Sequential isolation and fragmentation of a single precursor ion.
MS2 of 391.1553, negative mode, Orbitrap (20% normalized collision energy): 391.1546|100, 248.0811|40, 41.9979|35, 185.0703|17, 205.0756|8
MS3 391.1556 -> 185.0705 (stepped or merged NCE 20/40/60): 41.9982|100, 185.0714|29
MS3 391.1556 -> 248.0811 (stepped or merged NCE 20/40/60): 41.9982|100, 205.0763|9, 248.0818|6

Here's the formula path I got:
C25H19N4O- -(C10H9N)-> C15H10N3O-
Q: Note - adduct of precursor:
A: [M-H]-
Q: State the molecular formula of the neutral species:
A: C25H20N4O
Q: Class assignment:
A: Quinolines and derivatives / Quinoline carboxamides
Q: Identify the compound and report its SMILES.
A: c1ccc2c(CCNC(=O)c3cc(-c4ccccn4)nc4ccccc34)c[nH]c2c1
